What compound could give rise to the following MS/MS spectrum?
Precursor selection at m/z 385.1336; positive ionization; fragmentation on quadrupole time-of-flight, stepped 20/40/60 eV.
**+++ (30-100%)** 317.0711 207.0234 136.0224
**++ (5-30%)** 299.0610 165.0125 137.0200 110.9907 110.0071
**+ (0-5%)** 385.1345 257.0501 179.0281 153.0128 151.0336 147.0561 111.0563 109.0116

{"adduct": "[M+H]+", "formula": "C19H20N4O3S", "smiles": "c1sccc1-c1nnc(CCC(=O)Nc2ccc(OC3CCCC3)nc2)o1"}
